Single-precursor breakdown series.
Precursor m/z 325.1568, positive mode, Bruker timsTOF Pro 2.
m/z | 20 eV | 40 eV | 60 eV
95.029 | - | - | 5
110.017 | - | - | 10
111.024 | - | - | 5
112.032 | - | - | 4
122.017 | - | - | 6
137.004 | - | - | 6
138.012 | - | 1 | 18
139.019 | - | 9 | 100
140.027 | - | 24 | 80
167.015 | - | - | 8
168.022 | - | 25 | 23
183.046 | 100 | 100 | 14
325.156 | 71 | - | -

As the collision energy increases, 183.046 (C9H8FO3+) gives way to 139.019 (C7H4FO2+) as the dominant ion.
1. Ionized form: [M+H]+
2. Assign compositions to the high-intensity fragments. 183.046 C9H8FO3+, 140.027 C7H5FO2+, 139.019 C7H4FO2+, 138.012 C7H3FO2+
3. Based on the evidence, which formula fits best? C16H21FN2O4
4. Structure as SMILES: COc1ccc(F)c(C(=O)N2CC3OCCN(C)C3C2)c1OC
5. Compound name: (4aS,7aR)-6-(6-fluoro-2,3-dimethoxybenzoyl)-4-methyl-octahydropyrrolo[3,4-b][1,4]oxazine
